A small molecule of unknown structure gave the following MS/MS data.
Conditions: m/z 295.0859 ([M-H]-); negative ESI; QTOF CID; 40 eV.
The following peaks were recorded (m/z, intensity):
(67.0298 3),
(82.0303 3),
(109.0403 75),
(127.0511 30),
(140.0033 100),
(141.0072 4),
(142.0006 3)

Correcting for [M-H]-, the parent compound comes out at 295.0859 + 1.0073 = 296.0932 Da.
10 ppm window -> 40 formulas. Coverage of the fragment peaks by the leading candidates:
C9H14F2N4O5 -0.2 ppm, 100%
C14H17ClN2O3 +1.4 ppm, 99%
C13H17N2O4P +2.0 ppm, 100%
In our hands C14H17ClN2O3 and C9H14F2N4O5 covered the product ions equally; we went with C14H17ClN2O3 (+1.4 ppm, RDBE 7).
So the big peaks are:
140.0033 C7H5ClO-, loss of C7H11N2O2
127.0511 C5H7N2O2-, loss of C9H9ClO
109.0403 C5H5N2O-, loss of C9H11ClO2
82.0303 C4H4NO-, loss of C10H12ClNO2
67.0298 C3H3N2-, loss of C11H13ClO3
Proposed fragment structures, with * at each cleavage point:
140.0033 *c1ccc(OC)cc1Cl
127.0511 *NC(=O)C1CCC(=O)N1
82.0303 *C1CCC(=O)N1
Which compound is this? N-[2-(2-chloro-4-methoxyphenyl)ethyl]-5-oxopyrrolidine-2-carboxamide, C14H17ClN2O3, SMILES COc1ccc(CCNC(=O)C2CCC(=O)N2)c(Cl)c1.
